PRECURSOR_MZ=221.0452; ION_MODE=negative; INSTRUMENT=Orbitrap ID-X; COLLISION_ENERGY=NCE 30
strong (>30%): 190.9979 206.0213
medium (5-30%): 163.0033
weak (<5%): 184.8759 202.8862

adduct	[M-H]-
formula	C11H10O5
class	Phenylpropanoids and polyketides > Coumarins and derivatives > Hydroxycoumarins
smiles	c1c(OC)c(O)c(OC)c2oc(=O)ccc12
name	Isofraxidin
